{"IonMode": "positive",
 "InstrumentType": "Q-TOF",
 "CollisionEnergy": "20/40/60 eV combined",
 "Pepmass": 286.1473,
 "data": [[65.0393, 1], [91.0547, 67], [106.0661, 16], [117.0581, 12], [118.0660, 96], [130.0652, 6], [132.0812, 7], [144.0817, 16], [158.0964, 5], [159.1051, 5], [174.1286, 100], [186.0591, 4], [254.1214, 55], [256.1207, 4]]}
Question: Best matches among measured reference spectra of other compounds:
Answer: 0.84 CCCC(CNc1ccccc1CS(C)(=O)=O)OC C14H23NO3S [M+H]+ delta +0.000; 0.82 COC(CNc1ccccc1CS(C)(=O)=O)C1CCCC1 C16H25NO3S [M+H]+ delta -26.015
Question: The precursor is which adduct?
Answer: [M+H]+
Question: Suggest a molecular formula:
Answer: C14H23NO3S
Question: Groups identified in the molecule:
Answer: sulfone, methoxy, aniline nitrogen, benzene ring
Question: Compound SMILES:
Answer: CCC(C)(CNc1ccccc1CS(C)(=O)=O)OC
